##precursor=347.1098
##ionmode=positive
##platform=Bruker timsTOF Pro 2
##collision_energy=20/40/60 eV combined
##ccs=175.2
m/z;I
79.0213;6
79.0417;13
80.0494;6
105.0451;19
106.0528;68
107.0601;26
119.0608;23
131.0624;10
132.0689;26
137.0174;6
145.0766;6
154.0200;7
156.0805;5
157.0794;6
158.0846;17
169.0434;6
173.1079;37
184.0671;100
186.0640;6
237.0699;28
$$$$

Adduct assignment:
[M+H]+
What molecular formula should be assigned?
C14H22N2O4S2
Please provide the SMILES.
COC(CS(=O)(=O)Nc1ccccc1N=S(C)(C)=O)C1CC1
